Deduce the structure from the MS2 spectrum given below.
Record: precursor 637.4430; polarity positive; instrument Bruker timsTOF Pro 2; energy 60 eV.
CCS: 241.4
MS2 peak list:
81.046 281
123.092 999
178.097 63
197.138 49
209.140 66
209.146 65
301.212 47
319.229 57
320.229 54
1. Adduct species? [2M+H]+
2. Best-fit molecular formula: C16H26N6O
3. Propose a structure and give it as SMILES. c1ncc(CN2CCCC(O)(Cc3nncn3C)C2)n1C(C)C
